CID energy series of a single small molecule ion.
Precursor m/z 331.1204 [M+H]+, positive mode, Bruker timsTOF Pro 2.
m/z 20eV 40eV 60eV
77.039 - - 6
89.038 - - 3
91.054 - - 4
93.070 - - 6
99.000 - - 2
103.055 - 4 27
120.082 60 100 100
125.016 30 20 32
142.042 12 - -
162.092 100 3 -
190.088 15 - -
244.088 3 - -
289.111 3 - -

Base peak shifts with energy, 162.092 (C10H12NO+) first, then 120.082 (C8H10N+) at the top of the ramp.
fragments	190.088 C11H12NO2+; 162.092 C10H12NO+; 142.042 C7H9ClN+; 125.016 C7H6Cl+; 120.082 C8H10N+; 103.055 C8H7+
formula	C18H19ClN2O2
name	(2S)-N-[(4-chlorophenyl)methyl]-2-acetamido-3-phenylpropanamide
smiles	CC(=O)NC(Cc1ccccc1)C(=O)NCc1ccc(Cl)cc1
